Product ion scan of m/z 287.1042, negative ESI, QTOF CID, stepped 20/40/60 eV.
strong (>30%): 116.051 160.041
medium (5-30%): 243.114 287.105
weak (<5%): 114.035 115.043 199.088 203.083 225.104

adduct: [M-H]-
formula: C15H16N2O4
smiles: O=C(O)CC1CN(C(=O)c2cccc3cc[nH]c23)CCO1
